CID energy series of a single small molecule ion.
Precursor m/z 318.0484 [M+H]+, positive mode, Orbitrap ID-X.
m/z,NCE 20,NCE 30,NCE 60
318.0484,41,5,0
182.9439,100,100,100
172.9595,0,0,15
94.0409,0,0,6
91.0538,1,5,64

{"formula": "C16H16BrNO", "smiles": "O=C(NCCCc1ccccc1)c1ccc(Br)cc1"}
